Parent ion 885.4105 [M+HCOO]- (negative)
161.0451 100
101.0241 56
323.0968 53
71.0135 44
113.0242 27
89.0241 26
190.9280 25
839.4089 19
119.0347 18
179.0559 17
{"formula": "C42H64O17", "groups": "lactone, alcohol, methoxy, glycoside, steroid-type tetracycle", "smiles": "COC1CC(OC2CCC3(C)C(=CCC4C3CCC3(C)C(C5=CC(=O)OC5)CCC43O)C2)OC(C)C1OC1OC(COC2OC(CO)C(O)C(O)C2O)C(O)C(O)C1O", "instrument": "Orbitrap ID-X", "collision_energy": "NCE 20%"}
